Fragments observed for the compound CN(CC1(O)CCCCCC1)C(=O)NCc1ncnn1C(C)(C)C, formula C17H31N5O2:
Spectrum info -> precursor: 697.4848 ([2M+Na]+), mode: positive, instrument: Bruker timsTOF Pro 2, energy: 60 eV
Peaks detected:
big peaks, >30%: m/z 304.1745,180.1363,360.2371
mid-size peaks, 5-30%: m/z 203.0905
small peaks, <5%: m/z 147.0280,286.1632
Collision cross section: 273.0
